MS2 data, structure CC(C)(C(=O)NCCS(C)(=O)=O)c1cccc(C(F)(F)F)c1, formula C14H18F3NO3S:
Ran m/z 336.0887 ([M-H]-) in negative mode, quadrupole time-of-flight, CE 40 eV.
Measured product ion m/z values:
**above 30% of base peak** 63.9636 [O2S-],78.9866 [CH3O2S-],93.0015 [C2H5O2S-],187.0746 [C10H10F3-]
**5-30%** 167.0671 [C10H9F2-]
**below 5%** 77.9775 [CH2O2S-],77.9810,167.0731
